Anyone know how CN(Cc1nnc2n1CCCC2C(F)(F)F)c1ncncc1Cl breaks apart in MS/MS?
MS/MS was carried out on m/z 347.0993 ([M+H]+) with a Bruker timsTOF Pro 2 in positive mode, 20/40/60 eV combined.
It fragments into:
77.0205|3 "C3H3F2+"
85.9798|3
103.0357|3 "C5H5F2+"
115.0059|13 "C4H4ClN2+"
129.0218|4
130.0466|2
135.0794|2
144.0330|4 "C5H7ClN3+"
156.0327|54 "C6H7ClN3+"
192.0748|6 "C7H9F3N3+"
204.0748|100 "C8H9F3N3+"
347.0998|87 "C13H15ClF3N6+"
